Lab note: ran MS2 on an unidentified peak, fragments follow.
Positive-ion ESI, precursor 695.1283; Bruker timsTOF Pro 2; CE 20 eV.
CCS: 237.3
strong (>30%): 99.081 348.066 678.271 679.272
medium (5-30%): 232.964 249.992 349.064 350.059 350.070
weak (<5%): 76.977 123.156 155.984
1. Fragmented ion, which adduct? [2M+H]+
2. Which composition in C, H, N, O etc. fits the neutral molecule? C14H18ClNO5S
3. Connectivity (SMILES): CC1(NS(=O)(=O)c2cc3c(cc2Cl)OCCO3)CCCOC1
